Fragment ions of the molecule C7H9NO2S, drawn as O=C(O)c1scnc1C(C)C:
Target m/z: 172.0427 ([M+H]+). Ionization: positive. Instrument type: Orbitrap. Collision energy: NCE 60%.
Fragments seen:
44.9793 6
55.0542 5
58.9948 15
62.0057 7
65.0385 13
83.0490 12
84.9979 8 C3H3NS+
85.0105 8
86.0058 10 C3H4NS+
99.0263 8
112.0215 100 C5H6NS+
113.0293 34 C5H7NS+
128.0528 6 C6H10NS+
138.0009 16 C6H4NOS+
156.0115 28 C6H6NO2S+
157.0193 6 C6H7NO2S+
